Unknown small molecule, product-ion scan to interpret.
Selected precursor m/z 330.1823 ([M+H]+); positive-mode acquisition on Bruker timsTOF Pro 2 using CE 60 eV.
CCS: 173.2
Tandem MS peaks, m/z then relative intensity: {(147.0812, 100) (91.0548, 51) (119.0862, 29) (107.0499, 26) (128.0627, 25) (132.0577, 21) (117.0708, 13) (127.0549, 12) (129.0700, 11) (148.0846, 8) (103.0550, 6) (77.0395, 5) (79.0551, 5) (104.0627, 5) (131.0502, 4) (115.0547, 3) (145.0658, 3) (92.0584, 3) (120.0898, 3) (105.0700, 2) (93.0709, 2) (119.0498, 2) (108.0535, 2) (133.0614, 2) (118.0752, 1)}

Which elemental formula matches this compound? C18H23N3O3
Structure, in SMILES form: C1CN(CCc2ccc3c(c2)CCO3)C(c2nc(C)no2)C(C)O1
